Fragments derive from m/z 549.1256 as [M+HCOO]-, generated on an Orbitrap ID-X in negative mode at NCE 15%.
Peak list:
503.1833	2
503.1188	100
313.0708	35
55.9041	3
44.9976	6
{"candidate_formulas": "C20H21ClN8O6 (+0.3 ppm), C24H24O12 (+1.2 ppm), C16H25F5O12 (+1.5 ppm), C17H33Cl2F3N2O3S2 (+2.4 ppm), C20H32Cl2F2N2O2S2 (+4.7 ppm); 256 CHNOPSFCl formulas within 5 ppm", "formula": "C24H24O12", "precursor_ion": "C25H25O14-", "fragments": "503.1188 C24H23O12-, 313.0708 C17H13O6-, 44.9976 CHO2-", "class": "Phenylpropanoids and polyketides / Flavonoids", "np_class": "Shikimates and Phenylpropanoids / Flavonoids / Flavones", "smiles": "COC(=O)C1OC(Oc2cc3oc(-c4ccc(OC)cc4)cc(=O)c3c(O)c2OC)C(O)C(O)C1O", "name": "Comanthosid A", "reported_from": "Comanthosphace japonica"}
